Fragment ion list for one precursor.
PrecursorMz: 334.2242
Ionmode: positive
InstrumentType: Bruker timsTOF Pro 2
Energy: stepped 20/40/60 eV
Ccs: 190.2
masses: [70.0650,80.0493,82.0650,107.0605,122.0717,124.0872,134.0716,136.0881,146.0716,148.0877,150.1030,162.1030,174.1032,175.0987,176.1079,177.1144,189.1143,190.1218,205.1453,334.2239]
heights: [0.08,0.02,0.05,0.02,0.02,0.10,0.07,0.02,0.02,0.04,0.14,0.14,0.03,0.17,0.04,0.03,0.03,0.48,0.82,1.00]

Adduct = [M+H]+
Neutral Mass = 333.2165
Precursor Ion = C17H28N5O2+
Fragments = 205.1453 C11H17N4+, 175.0987 C9H11N4+, 162.1030 C9H12N3+, 150.1030 C8H12N3+, 134.0716 C7H8N3+, 124.0872 C6H10N3+, 82.0650 C5H8N+, 70.0650 C4H8N+
Formula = C17H27N5O2
Rdbe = 7
Groups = amide, tertiary amine, aniline nitrogen, piperazine, morpholine, pyrazole
Smiles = CC1CN(C(=O)CN2CCN(c3cc(C4CC4)n[nH]3)CC2)CCO1
